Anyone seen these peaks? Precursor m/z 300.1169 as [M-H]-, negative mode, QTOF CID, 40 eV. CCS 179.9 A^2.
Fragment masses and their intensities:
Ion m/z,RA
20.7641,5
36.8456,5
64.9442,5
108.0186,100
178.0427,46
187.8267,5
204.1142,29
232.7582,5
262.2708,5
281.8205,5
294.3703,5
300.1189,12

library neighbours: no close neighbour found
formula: C16H19N3OS
fragments: 204.1142 C11H14N3O-; 108.0186 C4H2N3O-
smiles: n1(Cc2ccsc2)nccc1NC(=O)C1CC2CCC1C2
